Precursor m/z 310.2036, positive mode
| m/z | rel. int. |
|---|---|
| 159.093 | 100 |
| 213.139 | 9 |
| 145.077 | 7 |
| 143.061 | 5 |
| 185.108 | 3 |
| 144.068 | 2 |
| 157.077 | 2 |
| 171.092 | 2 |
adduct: [M+H]+
formula: C18H23N5
smiles: Cc1nc(C)n(CC2CCCN(c3ccc(C#N)cc3C)C2)n1
instrument: Bruker timsTOF Pro 2
collision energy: 40 eV
ccs: 181.9
